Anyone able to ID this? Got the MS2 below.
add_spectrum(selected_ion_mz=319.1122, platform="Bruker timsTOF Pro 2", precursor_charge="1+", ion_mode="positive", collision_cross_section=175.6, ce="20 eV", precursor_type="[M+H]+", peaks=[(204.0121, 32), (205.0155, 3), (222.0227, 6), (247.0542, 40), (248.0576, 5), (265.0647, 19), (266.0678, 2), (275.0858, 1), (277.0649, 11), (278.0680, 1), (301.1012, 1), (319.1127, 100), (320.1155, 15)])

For [M+H]+ the neutral molecule weighs 319.1122 - 1.0073 = 318.1049.
Accurate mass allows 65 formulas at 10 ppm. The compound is C16H18N2O3S (+3.5 ppm, 9 rings plus double bonds).
Product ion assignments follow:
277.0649 C13H13N2O3S+, loss of C3H6
265.0647 C12H13N2O3S+, loss of C4H6
247.0542 C12H11N2O2S+, loss of C4H8O
204.0121 C10H6NO2S+, loss of C6H13NO
These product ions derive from CC1CCOCCN1C(=O)c1csc(-c2ccc(O)cc2)n1, molecular formula C16H18N2O3S.
